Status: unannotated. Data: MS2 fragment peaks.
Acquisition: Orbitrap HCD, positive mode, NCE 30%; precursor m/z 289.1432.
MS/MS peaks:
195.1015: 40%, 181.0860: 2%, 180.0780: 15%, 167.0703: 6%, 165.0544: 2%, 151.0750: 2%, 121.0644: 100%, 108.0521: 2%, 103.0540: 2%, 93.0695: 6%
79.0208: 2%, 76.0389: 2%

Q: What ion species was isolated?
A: [M+H]+
Q: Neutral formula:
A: C17H20O4
Q: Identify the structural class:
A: Phenylpropanoids and polyketides > Stilbenes
Q: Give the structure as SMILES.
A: COc1cc(CCc2ccccc2O)cc(OC)c1OC
Q: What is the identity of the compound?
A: Batatasin V
